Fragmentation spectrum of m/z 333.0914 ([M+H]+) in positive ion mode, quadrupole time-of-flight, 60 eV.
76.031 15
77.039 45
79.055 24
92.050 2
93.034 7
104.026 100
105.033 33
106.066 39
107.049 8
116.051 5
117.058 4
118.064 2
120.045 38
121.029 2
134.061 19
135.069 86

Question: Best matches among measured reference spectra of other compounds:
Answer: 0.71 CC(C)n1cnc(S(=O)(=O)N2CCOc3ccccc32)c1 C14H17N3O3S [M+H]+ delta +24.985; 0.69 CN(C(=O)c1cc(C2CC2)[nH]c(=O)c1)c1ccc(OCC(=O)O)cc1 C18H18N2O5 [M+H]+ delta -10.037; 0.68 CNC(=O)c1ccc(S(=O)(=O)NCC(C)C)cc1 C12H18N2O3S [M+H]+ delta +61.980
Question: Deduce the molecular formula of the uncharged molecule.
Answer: C16H16N2O4S
Question: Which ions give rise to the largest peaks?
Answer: 135.069 C8H9NO+; 134.061 C8H8NO+; 120.045 C7H6NO+; 106.066 C7H8N+; 105.033 C7H5O+; 104.026 C7H4O+; 79.055 C6H7+; 77.039 C6H5+
Question: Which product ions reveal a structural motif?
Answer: 105.033 = benzoyl; 77.039 = phenyl
Question: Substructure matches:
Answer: amide; aniline nitrogen; sulfonamide; benzene ring
Question: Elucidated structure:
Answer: CNC(=O)c1ccc(S(=O)(=O)N2CCOc3ccccc32)cc1
